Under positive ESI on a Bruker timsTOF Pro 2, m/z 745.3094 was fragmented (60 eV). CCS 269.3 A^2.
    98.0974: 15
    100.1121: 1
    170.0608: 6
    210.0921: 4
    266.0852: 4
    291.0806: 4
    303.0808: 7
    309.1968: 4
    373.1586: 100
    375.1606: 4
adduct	[2M+H]+
neutral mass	372.1508
formula	C20H24N2O3S
fragments	266.0852 C13H16NO3S+, 210.0921 C14H12NO+, 98.0974 C6H12N+
smiles	C1CCCCCN1S(=O)(=O)c1cccc(C(=O)Nc2ccccc2C)c1
